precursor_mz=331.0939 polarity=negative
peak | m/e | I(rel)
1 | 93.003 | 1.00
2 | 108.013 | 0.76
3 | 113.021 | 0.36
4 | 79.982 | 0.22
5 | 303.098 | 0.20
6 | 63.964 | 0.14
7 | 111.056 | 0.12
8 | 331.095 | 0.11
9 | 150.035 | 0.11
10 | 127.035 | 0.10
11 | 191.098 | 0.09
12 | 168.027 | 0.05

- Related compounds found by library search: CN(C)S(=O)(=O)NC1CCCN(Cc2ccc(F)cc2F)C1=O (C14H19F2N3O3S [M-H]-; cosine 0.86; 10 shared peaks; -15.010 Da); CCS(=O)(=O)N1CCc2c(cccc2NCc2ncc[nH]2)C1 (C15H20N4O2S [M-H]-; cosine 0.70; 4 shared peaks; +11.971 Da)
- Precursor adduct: [M-H]-
- Neutral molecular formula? C14H18F2N2O3S
- In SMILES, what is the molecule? C1CCN(Cc2ccc(F)cc2F)C(=O)C1NS(=O)(=O)CC
- MS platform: Bruker timsTOF Pro 2
- Energy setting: 40 eV
- Collision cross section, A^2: 172.0
